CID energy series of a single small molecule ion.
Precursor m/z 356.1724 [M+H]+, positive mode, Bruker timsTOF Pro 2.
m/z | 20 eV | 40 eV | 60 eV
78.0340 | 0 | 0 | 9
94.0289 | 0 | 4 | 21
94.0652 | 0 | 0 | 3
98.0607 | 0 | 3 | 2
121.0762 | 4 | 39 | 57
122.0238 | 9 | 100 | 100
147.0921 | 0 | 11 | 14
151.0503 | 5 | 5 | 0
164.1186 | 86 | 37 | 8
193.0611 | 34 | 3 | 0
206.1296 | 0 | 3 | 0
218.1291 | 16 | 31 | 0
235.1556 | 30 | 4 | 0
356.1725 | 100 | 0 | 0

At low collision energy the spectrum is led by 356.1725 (C18H22N5O3+); at high energy, 122.0238 (C6H4NO2+) takes over.
Provide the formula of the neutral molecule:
C18H21N5O3
Which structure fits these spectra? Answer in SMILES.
O=C(NCCC(=O)N1CCN(c2ccccn2)CC1)c1ccc(O)nc1
Common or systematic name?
6-hydroxy-N-{3-oxo-3-[4-(pyridin-2-yl)piperazin-1-yl]propyl}pyridine-3-carboxamide
